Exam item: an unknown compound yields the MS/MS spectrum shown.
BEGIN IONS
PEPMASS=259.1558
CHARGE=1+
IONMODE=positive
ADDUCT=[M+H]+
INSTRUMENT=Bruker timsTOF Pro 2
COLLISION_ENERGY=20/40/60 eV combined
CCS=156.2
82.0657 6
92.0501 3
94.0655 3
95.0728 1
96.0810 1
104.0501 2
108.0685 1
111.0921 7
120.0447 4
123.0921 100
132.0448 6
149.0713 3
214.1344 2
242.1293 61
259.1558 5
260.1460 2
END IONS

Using [M+H]+, the arithmetic 259.1558 - 1.0073 gives 258.1485 Da for M.
Mass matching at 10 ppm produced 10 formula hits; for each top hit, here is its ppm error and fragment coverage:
C6H20ClFN8 +0.7 ppm, 80%
C14H18N4O +1.8 ppm, 99%
C7H15FN10 +7.8 ppm, 62%
Alternative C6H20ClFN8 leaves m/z 214.1344 unexplained; C14H18N4O annotates it as C13H16N3+.
Assigned: C14H18N4O; ppm error +1.8; rings + double bonds 8.
Fragment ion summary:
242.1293 C14H16N3O+, loss of ammonia (H3N)
149.0713 C8H9N2O+, loss of C6H10N2
132.0448 C8H6NO+, loss of C6H13N3
123.0921 C7H11N2+, loss of C7H8N2O
120.0447 C7H6NO+, loss of C7H13N3
111.0921 C6H11N2+, loss of C8H8N2O
94.0655 C6H8N+, loss of C8H11N3O
92.0501 C6H6N+, loss of C8H13N3O
Verdict: 3-{[(1,3,5-trimethyl-1H-pyrazol-4-yl)methyl]amino}benzamide, formula C14H18N4O, SMILES Cc1nn(C)c(C)c1CNc1cccc(C(N)=O)c1.
